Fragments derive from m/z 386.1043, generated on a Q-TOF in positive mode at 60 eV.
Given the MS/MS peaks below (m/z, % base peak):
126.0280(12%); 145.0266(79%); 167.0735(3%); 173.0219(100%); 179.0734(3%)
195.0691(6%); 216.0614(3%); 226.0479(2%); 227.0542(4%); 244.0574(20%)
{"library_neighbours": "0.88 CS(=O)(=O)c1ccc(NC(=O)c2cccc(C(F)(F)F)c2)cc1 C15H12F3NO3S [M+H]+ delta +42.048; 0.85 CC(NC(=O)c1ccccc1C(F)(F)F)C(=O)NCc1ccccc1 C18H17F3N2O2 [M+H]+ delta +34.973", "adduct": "[M+H]+", "formula": "C18H18F3NO3S", "precursor_ion": "C18H19F3NO3S+", "smiles": "CC(C)N(C(=O)c1cccc(C(F)(F)F)c1)c1ccc(S(C)(=O)=O)cc1"}
